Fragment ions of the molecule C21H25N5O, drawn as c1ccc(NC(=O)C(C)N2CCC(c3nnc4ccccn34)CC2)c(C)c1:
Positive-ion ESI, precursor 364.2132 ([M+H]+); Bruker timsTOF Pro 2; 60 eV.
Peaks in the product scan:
big peaks [30-100%]: 110.097 [C7H12N+],186.103 [C11H12N3+] | mid-size peaks [5-30%]: 172.088 [C10H10N3+],160.088 [C9H10N3+],93.045 [C5H5N2+],108.081 [C7H10N+],82.066 [C5H8N+],158.072 [C9H8N3+]
CCS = 191.5
